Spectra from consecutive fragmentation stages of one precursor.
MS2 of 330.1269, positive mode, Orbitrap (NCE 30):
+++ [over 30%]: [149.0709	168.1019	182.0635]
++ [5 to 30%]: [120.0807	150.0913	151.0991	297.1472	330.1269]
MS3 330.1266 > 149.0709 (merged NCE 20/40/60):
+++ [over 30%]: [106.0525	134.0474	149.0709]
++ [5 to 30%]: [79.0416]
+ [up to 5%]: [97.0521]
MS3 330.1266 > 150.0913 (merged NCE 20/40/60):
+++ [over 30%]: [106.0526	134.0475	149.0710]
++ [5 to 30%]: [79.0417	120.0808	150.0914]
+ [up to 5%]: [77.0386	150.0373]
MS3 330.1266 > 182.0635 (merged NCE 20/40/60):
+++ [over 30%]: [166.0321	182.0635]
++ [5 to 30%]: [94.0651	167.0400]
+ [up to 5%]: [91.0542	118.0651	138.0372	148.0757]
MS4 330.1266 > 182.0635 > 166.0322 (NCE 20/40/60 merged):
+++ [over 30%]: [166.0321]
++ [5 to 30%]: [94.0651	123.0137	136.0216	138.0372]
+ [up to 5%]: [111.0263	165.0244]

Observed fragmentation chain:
C17H20N3O2S+ -(C9H11NOS)-> C8H9N2O+
C17H20N3O2S+ -(C8H8N2OS)-> C9H12NO+
C17H20N3O2S+ -(C8H8N2O)-> C9H12NOS+ -(CH4)-> C8H8NOS+
1. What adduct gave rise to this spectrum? [M+H]+
2. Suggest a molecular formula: C17H19N3O2S
3. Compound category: Organoheterocyclic compounds > Benzimidazoles
4. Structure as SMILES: COc1ccc2nc(SCc3ncc(C)c(OC)c3C)[nH]c2c1
5. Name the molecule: Ufiprazole
